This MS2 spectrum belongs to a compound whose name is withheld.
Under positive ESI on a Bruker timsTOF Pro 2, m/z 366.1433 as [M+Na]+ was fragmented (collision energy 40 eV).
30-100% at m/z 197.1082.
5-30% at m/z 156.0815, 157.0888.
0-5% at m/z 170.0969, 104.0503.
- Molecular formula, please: C18H21N3O4
- Enter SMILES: COC(=O)N(C)CC(=O)OCc1nn(-c2ccccc2)c2c1CCC2
